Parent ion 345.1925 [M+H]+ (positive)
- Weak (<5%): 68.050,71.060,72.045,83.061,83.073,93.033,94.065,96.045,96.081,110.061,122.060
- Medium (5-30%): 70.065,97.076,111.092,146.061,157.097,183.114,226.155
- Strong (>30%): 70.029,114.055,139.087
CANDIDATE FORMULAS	C18H24N4O3 (+1.1 ppm), C12H25N8O2P (+4.1 ppm), C11H29FN6OS2 (+7.0 ppm), C12H29ClN4O5 (+7.5 ppm); 43 CHNOPSFCl formulas within 10 ppm
FORMULA	C18H24N4O3
SMILES	CC(c1nc2ccccc2o1)N1CCN(C(=O)N2CCOCC2)CC1
INSTRUMENT	Bruker timsTOF Pro 2
COLLISION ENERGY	60 eV
CCS	183.0
